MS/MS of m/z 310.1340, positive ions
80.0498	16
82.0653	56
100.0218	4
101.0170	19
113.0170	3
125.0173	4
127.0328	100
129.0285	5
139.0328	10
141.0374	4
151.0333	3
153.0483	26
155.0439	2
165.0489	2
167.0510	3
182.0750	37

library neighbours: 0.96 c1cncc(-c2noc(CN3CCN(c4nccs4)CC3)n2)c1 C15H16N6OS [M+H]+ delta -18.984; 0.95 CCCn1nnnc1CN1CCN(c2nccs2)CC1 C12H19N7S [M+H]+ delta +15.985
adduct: [M+H]+
neutral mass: 309.1259
formula: C13H19N5O2S
smiles: COCCc1noc(CN2CCN(c3nccs3)CC2)n1
instrument: Bruker timsTOF Pro 2
collision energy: 40 eV
ccs: 158.2
